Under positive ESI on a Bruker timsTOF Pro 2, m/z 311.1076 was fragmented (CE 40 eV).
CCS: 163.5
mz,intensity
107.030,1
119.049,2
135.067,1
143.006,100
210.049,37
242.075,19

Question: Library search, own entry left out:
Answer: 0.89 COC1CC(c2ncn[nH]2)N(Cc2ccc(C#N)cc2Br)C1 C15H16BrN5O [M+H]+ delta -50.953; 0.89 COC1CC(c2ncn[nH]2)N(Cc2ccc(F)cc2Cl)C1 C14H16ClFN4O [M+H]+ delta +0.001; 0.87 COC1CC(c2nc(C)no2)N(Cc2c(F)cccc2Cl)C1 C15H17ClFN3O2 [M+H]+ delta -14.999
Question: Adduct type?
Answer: [M+H]+
Question: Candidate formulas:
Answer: C14H16ClFN4O (+2.1 ppm), C12H12F2N6O2 (+4.3 ppm), C7H18F3N4O4P (-4.7 ppm), C11H22N2O4S2 (-5.7 ppm); 53 CHNOPSFCl formulas within 10 ppm
Question: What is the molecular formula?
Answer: C14H16ClFN4O
Question: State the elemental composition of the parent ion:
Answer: C14H17ClFN4O+
Question: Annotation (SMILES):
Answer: COC1CC(c2ncn[nH]2)N(Cc2cc(F)ccc2Cl)C1
